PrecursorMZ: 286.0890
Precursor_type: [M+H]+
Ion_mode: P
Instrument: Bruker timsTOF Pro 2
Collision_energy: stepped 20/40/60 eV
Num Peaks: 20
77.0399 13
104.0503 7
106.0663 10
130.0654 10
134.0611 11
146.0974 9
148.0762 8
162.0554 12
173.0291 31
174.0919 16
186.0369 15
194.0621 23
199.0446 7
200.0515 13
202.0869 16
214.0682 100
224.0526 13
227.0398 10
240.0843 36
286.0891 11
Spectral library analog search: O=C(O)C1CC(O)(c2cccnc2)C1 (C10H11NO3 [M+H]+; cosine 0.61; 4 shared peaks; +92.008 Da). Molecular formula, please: C13H13F2NO4. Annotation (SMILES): C=CCOC(C)C(=O)Nc1ccc2c(c1)OC(F)(F)O2.
